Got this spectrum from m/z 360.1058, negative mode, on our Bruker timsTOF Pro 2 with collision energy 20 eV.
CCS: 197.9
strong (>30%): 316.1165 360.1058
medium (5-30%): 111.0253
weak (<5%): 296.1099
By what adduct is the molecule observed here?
[M-H]-
Formula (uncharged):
C19H17F2NO4
Give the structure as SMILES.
Fc1cc(C(=O)O)ccc1C(=O)N1CCC(Oc2ccc(F)cc2)CC1
Which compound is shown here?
3-fluoro-4-[4-(4-fluorophenoxy)piperidine-1-carbonyl]benzoic acid
